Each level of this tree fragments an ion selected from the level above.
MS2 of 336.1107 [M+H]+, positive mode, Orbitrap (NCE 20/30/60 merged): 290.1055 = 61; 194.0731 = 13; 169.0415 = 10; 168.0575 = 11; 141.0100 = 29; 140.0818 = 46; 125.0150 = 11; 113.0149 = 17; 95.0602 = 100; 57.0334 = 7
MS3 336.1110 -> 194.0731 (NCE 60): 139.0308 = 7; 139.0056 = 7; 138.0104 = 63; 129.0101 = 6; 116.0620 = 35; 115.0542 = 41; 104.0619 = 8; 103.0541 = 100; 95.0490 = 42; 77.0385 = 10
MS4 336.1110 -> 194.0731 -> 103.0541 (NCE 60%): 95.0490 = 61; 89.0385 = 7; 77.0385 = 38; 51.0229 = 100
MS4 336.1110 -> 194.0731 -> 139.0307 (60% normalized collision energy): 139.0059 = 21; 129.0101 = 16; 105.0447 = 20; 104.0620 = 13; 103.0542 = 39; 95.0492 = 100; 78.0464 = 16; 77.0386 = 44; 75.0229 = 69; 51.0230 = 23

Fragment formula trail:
C16H19ClN3O3+ -(C5H6N2O3)-> C11H13ClN+ -(C3H5N)-> C8H8Cl+
Q: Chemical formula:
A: C16H18ClN3O3
Q: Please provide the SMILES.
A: CCC(NC(=O)C(C)n1cccn1)(C(=O)O)c1ccc(Cl)cc1
Q: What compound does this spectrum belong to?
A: 2-(4-chlorophenyl)-2-[2-(1H-pyrazol-1-yl)propanamido]butanoic acid
